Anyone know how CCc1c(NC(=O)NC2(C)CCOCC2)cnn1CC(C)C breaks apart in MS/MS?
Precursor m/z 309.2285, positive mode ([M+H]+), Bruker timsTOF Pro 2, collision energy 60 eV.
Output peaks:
138.067: I = 100
110.036: I = 64
95.061: I = 21
82.041: I = 7
121.040: I = 7
110.072: I = 7
123.043: I = 5
83.061: I = 3
78.034: I = 3
